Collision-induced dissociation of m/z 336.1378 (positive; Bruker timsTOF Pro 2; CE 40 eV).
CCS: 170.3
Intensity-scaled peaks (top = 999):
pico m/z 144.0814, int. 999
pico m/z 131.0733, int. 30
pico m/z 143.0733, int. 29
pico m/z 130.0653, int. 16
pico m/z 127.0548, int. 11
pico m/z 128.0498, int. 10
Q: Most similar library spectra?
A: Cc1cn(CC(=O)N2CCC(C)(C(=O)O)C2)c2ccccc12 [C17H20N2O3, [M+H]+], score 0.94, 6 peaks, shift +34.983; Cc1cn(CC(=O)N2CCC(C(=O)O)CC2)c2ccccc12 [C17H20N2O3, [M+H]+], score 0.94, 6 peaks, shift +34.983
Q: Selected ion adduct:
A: [M+H]+
Q: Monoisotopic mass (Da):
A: 335.1304
Q: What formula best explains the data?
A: C16H21N3O3S
Q: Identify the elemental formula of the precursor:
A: C16H22N3O3S+
Q: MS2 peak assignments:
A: 144.0814 C10H10N+
Q: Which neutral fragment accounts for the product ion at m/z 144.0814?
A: C6H12N2O3S
Q: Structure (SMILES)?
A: Cc1cc2ccccc2n1CC(=O)N1CCN(S(C)(=O)=O)CC1
Q: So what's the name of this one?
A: 1-(4-methanesulfonylpiperazin-1-yl)-2-(2-methyl-1H-indol-1-yl)ethan-1-one
